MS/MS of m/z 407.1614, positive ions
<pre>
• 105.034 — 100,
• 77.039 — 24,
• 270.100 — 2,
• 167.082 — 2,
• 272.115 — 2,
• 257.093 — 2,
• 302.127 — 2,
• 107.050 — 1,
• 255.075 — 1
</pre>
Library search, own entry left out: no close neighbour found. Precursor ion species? [M+H]+. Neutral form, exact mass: 406.1529. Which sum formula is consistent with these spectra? C23H22N2O5. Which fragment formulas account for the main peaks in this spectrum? 105.034 C7H5O+, 77.039 C6H5+. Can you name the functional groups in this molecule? amide, methoxy, benzene ring. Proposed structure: c1(OC)cc(NC(=O)c2ccccc2)c(OC)cc1NC(=O)COc1ccccc1. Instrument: Bruker timsTOF Pro 2. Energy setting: 40 eV. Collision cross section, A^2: 206.8.
